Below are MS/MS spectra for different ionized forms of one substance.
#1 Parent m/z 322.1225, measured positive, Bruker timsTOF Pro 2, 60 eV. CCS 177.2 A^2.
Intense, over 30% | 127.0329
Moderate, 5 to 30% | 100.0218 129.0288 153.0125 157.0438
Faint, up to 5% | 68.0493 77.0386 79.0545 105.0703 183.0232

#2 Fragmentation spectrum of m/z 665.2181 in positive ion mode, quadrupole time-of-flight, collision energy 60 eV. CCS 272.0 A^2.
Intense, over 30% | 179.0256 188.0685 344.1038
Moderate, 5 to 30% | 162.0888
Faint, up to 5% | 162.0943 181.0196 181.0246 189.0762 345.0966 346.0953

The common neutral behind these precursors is 321.1152 from 322.1225 as [M+H]+; 321.1144 from 665.2181 as [2M+Na]+.
FORMULA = C15H19N3O3S
FRAGMENTS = from the [2M+Na]+ precursor, 344.1038 C15H19N3NaO3S+, 188.0685 C9H11NNaO2+, 179.0256 C6H8N2NaOS+, 162.0888 C8H13NNaO+
SMILES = O=C(NCC1CC2OC1C1CC21)Nc1nc2c(s1)COCC2
